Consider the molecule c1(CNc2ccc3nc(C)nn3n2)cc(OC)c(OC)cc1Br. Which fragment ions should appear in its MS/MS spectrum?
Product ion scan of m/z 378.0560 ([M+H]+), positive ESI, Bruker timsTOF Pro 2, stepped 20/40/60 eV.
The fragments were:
{"peakList": [[107.0501, 6], [135.0448, 2], [135.0670, 2], [149.0703, 7], [150.0761, 9], [183.9527, 2], [184.9603, 13], [212.9549, 4], [213.9630, 3], [228.9866, 54], [282.0985, 3], [362.0255, 6], [378.0568, 100]]}
Collision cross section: 184.8
